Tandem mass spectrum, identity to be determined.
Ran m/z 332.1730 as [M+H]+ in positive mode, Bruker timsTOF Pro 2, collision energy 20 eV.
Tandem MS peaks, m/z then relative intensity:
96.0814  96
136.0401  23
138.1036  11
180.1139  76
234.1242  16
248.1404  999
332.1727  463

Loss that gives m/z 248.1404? C3H4N2O
Which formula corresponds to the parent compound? C16H21N5O3
Substructures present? amide; methoxy; tertiary amine; pyridine; piperidine
Candidate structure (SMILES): COc1ncccc1C(=O)NC1CCCN(Cc2noc(C)n2)C1
